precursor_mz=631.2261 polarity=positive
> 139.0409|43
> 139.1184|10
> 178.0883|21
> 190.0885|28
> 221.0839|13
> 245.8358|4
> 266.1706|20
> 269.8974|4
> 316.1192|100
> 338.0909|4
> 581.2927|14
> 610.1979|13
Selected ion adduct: [2M+H]+. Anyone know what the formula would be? C17H17NO5. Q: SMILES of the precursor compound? Cc1oc(CN(C)C(=O)C2COc3ccccc32)cc1C(=O)O. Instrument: Bruker timsTOF Pro 2. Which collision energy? 20/40/60 eV combined. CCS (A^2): 225.5.
